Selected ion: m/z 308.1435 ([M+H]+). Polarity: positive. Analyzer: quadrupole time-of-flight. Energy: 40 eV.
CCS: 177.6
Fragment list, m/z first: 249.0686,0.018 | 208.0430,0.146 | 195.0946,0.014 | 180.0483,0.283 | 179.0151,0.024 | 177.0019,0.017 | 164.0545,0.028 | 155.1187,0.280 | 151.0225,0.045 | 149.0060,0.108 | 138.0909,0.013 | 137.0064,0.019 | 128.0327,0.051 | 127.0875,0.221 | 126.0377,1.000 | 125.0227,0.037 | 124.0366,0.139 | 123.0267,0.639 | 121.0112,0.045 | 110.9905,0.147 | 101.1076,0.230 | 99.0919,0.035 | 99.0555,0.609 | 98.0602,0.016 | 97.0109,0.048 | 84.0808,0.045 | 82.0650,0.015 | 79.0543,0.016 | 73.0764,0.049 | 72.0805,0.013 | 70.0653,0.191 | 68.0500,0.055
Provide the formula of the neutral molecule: C15H21N3O2S
Which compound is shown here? N,1-dimethyl-5-oxo-N-(pyrrolidin-3-yl)-2-(thiophen-2-yl)pyrrolidine-3-carboxamide
In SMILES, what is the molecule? CN(C(=O)C1CC(=O)N(C)C1c1cccs1)C1CCNC1
